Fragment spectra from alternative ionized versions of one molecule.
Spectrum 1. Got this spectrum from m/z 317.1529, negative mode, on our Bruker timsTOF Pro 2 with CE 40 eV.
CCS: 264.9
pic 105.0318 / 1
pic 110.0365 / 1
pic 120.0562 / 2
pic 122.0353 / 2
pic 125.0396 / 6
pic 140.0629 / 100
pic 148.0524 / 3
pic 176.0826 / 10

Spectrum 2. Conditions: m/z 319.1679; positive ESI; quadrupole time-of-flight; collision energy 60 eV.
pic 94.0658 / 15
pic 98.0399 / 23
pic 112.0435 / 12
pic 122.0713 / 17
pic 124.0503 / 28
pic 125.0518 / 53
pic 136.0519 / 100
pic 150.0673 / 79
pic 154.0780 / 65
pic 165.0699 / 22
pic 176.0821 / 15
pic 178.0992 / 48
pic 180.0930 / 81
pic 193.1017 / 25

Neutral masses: 318.1602 from 317.1529 as [M-H]-; 318.1606 from 319.1679 as [M+H]+.
1. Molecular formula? C15H19FN6O
2. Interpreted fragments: from the [M+H]+ precursor, 180.0930 C9H11FN3+, 154.0780 C7H9FN3+, 150.0673 C7H8N3O+, 136.0519 C6H6N3O+, 125.0518 C6H6FN2+
3. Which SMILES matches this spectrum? CCc1ncnc(NC2CCCN(c3ncc[nH]c3=O)C2)c1F
